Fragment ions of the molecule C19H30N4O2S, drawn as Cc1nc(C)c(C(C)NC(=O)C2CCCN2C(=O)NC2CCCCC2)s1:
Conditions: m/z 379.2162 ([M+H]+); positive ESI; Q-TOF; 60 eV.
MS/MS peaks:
142.050,6
140.053,100 (C7H10NS+)
115.087,3 (C5H11N2O+)
114.037,5 (C5H8NS+)
101.022,3
99.027,50
97.011,5 (C5H5S+)
70.065,32 (C4H8N+)
65.039,12 (C5H5+)
Collision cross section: 200.8
